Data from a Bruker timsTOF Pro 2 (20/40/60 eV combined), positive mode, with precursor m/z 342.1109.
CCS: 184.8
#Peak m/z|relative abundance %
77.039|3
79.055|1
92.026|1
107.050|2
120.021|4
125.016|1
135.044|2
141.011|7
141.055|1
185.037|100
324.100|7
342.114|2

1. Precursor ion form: [M+H]+
2. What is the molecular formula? C16H20ClNO5
3. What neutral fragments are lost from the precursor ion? H2O (water) to 324.100
4. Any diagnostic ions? 107.050 = hydroxybenzyl, 77.039 = phenyl
5. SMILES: COc1cc(CNC(=O)C2CCC(C(=O)O)C2)cc(Cl)c1OC
6. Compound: rac-(1R,3S)-3-{[(3-chloro-4,5-dimethoxyphenyl)methyl]carbamoyl}cyclopentane-1-carboxylic acid
